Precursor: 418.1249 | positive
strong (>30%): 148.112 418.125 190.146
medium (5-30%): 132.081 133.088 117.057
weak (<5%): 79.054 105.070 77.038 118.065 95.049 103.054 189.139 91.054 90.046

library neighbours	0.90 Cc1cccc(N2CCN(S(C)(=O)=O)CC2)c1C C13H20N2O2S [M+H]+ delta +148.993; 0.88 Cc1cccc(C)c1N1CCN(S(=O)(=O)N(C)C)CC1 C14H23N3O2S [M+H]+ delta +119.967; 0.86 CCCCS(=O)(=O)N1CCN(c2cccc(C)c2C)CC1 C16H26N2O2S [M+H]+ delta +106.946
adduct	[M+H]+
neutral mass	417.1181
formula	C20H23N3O3S2
fragments	190.146 C12H18N2+; 148.112 C10H14N+; 133.088 C9H11N+; 132.081 C9H10N+; 117.057 C8H7N+
name	1-(2,4-DIMETHYLPHENYL)-4-{[4-(3-METHYL-1,2-OXAZOL-5-YL)THIOPHEN-2-YL]SULFONYL}PIPERAZINE
smiles	Cc1ccc(N2CCN(S(=O)(=O)c3cc(-c4cc(C)no4)cs3)CC2)c(C)c1
instrument	Orbitrap ID-X, MSn scans merged into one pseudo-MS2
collision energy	NCE 20/30/40/60 merged
